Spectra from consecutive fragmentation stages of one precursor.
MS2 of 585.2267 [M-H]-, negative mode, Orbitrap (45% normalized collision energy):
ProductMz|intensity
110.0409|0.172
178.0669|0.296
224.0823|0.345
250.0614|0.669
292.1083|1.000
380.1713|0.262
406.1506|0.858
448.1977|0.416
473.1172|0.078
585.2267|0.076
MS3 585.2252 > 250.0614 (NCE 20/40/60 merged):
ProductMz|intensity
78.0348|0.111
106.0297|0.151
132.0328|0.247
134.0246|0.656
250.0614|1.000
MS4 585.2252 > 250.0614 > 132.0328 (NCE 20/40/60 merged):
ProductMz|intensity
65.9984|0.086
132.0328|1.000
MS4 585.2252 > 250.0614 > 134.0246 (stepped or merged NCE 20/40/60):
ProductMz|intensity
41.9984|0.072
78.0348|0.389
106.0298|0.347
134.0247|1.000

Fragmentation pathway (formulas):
C31H30FN6O5- -(C17H22FN3O3)-> C14H8N3O2- -(C7H4NO)-> C7H4N2O-
C31H30FN6O5- -(C17H22FN3O3)-> C14H8N3O2- -(C7H4N2)-> C7H4NO2-
{"formula": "C31H31FN6O5", "smiles": "O=C(NCCN1CCOCC1)c1cc2c(Oc3ccc(NC(=O)C4(C(=O)Nc5ccc(F)cc5)CC4)cc3)ccnc2[nH]1", "name": "Tyrosine kinase inhibitor"}
